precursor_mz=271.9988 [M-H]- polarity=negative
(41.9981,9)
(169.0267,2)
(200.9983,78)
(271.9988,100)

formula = C11H6F3NO2S
precursor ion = C11H5F3NO2S-
fragments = 200.9983 C9H4F3S-; 41.9981 CNO-
class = Benzene and substituted derivatives / Trifluoromethylbenzenes
smiles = O=C1NC(=O)C(=Cc2cccc(C(F)(F)F)c2)S1
name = TCS-PIM-1-4a
instrument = Orbitrap ID-X
collision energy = NCE 20
